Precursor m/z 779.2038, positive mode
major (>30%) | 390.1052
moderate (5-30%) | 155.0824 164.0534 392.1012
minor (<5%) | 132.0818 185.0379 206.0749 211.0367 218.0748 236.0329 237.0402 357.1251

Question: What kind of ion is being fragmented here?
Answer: [2M+H]+
Question: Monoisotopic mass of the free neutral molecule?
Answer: 389.0980
Question: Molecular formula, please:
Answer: C17H19N5O2S2
Question: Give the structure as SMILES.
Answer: Cc1cccc(Nc2nnc(SCc3cc(=O)n(C)c(=O)n3C)s2)c1C
Question: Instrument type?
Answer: Bruker timsTOF Pro 2
Question: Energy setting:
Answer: stepped 20/40/60 eV
Question: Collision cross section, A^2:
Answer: 266.3
